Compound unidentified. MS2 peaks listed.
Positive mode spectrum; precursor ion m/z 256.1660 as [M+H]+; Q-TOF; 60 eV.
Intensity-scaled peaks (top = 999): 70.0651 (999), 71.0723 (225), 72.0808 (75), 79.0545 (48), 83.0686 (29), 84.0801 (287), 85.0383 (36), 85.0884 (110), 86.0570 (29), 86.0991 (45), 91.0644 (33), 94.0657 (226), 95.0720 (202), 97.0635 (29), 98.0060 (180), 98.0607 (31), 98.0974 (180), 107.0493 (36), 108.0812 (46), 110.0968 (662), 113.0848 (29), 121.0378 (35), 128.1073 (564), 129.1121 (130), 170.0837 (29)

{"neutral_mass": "255.1583", "fragments": "128.1073 C7H14NO+, 110.0968 C7H12N+, 94.0657 C6H8N+, 84.0801 C5H10N+, 70.0651 C4H8N+", "formula": "C12H21N3O3", "groups": "amide; tertiary amine; urea; morpholine", "smiles": "N(C(=O)CN1CC(C)OC(C)C1)C(=O)NC1CC1"}
